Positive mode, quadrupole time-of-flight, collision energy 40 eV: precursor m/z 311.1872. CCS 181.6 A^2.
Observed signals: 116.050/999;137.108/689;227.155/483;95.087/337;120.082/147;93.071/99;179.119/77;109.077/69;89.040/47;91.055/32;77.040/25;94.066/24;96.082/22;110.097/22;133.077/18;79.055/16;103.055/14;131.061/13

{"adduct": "[M+H]+", "formula": "C18H22N4O", "smiles": "Cc1nc(C2(NCc3ccc(C#N)cc3)CCCCCC2)no1"}
